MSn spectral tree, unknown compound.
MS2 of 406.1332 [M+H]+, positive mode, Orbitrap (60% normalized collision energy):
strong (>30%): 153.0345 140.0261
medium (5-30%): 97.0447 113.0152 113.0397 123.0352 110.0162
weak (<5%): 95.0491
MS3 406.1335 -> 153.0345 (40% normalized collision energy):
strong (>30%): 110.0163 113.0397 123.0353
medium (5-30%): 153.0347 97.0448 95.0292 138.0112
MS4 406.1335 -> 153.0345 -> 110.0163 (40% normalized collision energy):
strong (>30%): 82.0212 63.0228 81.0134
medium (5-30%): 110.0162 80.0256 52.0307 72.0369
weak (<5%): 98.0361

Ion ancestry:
C20H22ClFN3O3+ -(C12H16ClN3O)-> C8H6FO2+ -(C2H3O)-> C6H3FO+
{"formula": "C20H21ClFN3O3", "smiles": "COc1ccc(F)cc1C(=O)N1CCN(C(C(N)=O)c2ccc(Cl)cc2)CC1"}
